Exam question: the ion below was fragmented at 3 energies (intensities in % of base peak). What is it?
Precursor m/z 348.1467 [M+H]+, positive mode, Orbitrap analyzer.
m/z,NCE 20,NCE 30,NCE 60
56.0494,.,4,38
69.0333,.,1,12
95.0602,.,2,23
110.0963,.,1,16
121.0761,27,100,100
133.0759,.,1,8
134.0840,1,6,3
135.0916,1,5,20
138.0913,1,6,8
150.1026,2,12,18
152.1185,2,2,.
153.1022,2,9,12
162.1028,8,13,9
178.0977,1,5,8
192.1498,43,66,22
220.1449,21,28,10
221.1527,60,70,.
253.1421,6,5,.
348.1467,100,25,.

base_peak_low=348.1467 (C18H23ClN3O2+); base_peak_high=121.0761 (C7H9N2+)
Question: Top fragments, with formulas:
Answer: 220.1449 C12H18N3O+; 192.1498 C11H18N3+; 162.1028 C9H12N3+; 150.1026 C8H12N3+; 135.0916 C8H11N2+; 121.0761 C7H9N2+; 110.0963 C7H12N+; 95.0602 C5H7N2+
Question: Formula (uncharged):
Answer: C18H22ClN3O2
Question: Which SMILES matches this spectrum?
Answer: Cc1cnn(CC2CN(C(=O)C(C)(C)Oc3ccc(Cl)cc3)C2)c1
